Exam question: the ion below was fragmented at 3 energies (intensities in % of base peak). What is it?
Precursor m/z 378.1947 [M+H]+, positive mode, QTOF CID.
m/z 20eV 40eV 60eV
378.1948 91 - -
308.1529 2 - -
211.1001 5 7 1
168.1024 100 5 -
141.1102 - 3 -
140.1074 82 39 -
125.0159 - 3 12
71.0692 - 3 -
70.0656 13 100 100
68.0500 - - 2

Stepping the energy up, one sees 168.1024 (C9H14NO2+) lose its lead to 70.0656 (C4H8N+).
{"fragments": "168.1024 C9H14NO2+, 140.1074 C8H14NO+, 125.0159 C7H6Cl+, 70.0656 C4H8N+", "formula": "C20H28ClN3O2", "smiles": "CC(C)C(=O)N1CCCC1C(=O)N1CCN(Cc2ccccc2Cl)CC1"}
